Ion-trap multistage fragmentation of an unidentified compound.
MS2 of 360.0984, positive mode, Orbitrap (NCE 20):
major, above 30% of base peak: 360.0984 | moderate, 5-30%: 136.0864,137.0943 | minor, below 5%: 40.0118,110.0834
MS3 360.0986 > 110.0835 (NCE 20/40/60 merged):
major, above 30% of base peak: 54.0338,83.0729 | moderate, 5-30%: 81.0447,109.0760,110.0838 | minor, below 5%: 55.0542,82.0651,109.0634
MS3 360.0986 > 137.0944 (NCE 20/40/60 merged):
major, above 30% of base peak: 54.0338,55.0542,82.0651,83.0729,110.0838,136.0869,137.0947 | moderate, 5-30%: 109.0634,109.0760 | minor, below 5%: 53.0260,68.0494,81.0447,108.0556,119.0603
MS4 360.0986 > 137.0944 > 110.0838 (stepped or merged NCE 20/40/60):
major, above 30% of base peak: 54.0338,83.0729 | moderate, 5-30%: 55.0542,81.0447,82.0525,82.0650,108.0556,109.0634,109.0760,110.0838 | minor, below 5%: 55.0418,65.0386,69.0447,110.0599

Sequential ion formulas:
C15H17F3N3O2S+ -(C9H7F3NO2S)-> C6H10N2+
C15H17F3N3O2S+ -(C8H6F3O2S)-> C7H11N3+ -(CHN)-> C6H10N2+
ADDUCT: [M+H]+
FORMULA: C15H16F3N3O2S
SMILES: O=S(=O)(Nc1cnn2c1CCCC2)c1ccc(CC(F)(F)F)cc1
